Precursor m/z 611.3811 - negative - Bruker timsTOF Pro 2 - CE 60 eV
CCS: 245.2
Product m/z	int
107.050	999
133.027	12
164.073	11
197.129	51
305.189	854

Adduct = [2M-H]-
Neutral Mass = 306.1943
Formula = C17H26N2O3
Fragments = 305.189 C17H25N2O3-; 197.129 C10H17N2O2-; 107.050 C7H7O-
Smiles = CC1CCN(CC(O)CNC(=O)Cc2cccc(O)c2)CC1
